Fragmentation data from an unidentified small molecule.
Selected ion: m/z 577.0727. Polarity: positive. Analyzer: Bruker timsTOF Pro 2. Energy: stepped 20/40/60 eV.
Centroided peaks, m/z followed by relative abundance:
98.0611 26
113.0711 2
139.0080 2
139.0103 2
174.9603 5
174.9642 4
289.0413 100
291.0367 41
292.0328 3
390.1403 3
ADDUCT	[2M+H]+
NEUTRAL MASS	288.0335
PRECURSOR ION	C22H27Cl2N4O6S2+
FRAGMENTS	98.0611 C5H8NO+
FORMULA	C11H13ClN2O3S
RDBE	6
GROUPS	lactam; sulfonamide; benzene ring; aryl chloride
SMILES	N1(C)CC(NS(=O)(=O)c2ccccc2Cl)CC1=O
NAME	2-chloro-N-(1-methyl-5-oxopyrrolidin-3-yl)benzene-1-sulfonamide
